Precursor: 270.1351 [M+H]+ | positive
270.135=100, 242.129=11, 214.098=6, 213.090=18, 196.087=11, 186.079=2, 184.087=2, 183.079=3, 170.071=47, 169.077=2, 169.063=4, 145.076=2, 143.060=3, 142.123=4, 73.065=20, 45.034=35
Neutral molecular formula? C14H15N5O. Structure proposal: n1(CCOCC)cc(-c2cnc3ccccc3n2)nn1. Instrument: Orbitrap ID-X. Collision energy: NCE 20%.
